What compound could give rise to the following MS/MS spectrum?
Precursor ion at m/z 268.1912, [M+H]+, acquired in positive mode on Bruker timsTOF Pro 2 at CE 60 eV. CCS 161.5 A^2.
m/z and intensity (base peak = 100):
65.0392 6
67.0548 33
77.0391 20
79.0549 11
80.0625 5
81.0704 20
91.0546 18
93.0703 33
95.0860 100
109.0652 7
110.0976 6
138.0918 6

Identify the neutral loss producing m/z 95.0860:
C8H15NO3
What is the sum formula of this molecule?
C15H25NO3
Structure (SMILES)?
CCC(CC)(CC(=O)N1CCC2CCCC21)C(=O)O
